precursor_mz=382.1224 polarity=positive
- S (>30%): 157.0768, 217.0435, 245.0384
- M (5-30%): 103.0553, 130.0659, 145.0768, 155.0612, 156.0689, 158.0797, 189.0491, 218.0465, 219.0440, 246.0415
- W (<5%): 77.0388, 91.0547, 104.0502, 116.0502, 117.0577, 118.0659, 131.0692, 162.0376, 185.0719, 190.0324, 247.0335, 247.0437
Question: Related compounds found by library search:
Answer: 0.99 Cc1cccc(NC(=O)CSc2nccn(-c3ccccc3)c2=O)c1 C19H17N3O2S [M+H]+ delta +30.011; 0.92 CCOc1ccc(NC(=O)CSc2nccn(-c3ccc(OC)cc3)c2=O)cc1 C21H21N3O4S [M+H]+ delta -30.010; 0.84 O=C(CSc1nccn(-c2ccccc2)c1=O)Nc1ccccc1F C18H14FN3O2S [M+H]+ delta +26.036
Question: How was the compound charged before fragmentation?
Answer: [M+H]+
Question: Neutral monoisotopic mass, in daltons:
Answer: 381.1147
Question: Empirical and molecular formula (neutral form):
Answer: C20H19N3O3S
Question: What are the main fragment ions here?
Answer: 217.0435 C11H9N2OS+; 189.0491 C10H9N2S+; 145.0768 C9H9N2+; 130.0659 C9H8N+; 103.0553 C8H7+
Question: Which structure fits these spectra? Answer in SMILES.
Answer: CCOc1ccc(NC(=O)CSc2nccn(-c3ccccc3)c2=O)cc1
Question: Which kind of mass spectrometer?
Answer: Bruker timsTOF Pro 2
Question: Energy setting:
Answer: 20/40/60 eV combined
Question: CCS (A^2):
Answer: 197.9
